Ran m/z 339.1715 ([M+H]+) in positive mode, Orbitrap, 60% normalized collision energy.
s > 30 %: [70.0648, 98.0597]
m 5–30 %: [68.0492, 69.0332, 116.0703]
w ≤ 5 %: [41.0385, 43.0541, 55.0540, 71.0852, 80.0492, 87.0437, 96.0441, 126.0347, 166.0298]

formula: C17H23FN2O4
groups: carboxylic acid, urea, benzene ring, pyrrolidine, aryl fluoride
smiles: CC(C)CCOc1ccc(NC(=O)N2CCC(C(=O)O)C2)cc1F
